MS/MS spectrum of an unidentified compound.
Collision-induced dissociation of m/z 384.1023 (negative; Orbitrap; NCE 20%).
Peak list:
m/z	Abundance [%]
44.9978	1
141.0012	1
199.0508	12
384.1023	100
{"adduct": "[M-H]-", "formula": "C19H19N3O4S", "smiles": "CN(C)S(=O)(=O)c1ccc(C(=O)NCc2ccnc(-c3ccco3)c2)cc1"}
